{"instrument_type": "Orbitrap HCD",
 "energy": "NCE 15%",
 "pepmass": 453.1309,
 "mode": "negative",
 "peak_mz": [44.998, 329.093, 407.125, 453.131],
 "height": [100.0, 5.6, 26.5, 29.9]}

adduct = [M+HCOO]-
formula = C21H25ClO6
precursor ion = C22H26ClO8-
fragments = 407.125 C21H24ClO6-; 329.093 C19H18ClO3-
smiles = CCOc1ccc(Cc2cc(C3OC(CO)C(O)C(O)C3O)ccc2Cl)cc1
name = Dapagliflozin
